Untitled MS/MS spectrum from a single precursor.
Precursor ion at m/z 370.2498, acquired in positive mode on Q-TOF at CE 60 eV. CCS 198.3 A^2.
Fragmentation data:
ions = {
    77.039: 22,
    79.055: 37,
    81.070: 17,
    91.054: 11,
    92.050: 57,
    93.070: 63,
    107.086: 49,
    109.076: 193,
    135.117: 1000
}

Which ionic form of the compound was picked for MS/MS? [M+H]+. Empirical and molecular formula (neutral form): C22H31N3O2. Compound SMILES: n1c(C)cccc1NC(=O)C(NC(=O)C12CC3CC(CC(C3)C1)C2)C(C)C.
